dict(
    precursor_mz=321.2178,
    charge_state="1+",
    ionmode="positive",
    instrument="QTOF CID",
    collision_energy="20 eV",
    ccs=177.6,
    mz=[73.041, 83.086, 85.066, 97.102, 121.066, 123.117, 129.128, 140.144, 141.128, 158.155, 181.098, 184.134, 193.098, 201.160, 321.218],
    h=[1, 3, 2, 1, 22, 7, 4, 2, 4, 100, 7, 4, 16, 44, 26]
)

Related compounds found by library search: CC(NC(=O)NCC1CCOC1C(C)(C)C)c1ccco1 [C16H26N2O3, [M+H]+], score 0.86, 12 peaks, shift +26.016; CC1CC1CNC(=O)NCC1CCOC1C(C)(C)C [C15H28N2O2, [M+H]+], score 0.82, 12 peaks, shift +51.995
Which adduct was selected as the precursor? [M+H]+
Predicted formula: C18H28N2O3
Assign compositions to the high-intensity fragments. 201.160 C10H21N2O2+; 193.098 C10H13N2O2+; 181.098 C9H13N2O2+; 158.155 C9H20NO+; 121.066 C8H9O+
Proposed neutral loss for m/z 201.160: C8H8O
Which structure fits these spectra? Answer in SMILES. CC(NC(=O)NCC1CCOC1C(C)(C)C)c1cccc(O)c1
